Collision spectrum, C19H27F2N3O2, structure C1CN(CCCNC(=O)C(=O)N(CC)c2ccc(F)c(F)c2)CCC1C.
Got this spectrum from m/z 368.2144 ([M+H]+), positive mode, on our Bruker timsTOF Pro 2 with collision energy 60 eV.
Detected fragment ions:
DOMINANT (above 30% of base peak): 112.112 [C7H14N+] / 128.031 [C6H4F2N+] / 156.026 [C7H4F2NO+] / 183.150 [C10H19N2O+]
INTERMEDIATE (5-30%): 70.065 [C4H8N+] / 98.097 [C6H12N+] / 100.113 [C6H14N+] / 113.020 [C6H3F2+] / 113.071 [C5H9N2O+] / 138.128 [C9H16N+] / 140.144 [C9H18N+] / 184.058 [C9H8F2NO+]
